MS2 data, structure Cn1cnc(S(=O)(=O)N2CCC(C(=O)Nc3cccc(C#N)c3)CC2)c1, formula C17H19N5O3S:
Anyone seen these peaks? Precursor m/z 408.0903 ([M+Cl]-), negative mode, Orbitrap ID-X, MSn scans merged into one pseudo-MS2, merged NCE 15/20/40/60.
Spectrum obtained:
- +++ above 30% of base peak: 117.0457 [C7H5N2-] 145.0076 [C4H5N2O2S-] 160.0185 [C4H6N3O2S-] 372.1135 [C17H18N5O3S-]
- ++ 5-30%: 63.9623 [O2S-] 77.9654 [NO2S-] 81.0457 [C4H5N2-] 408.0897
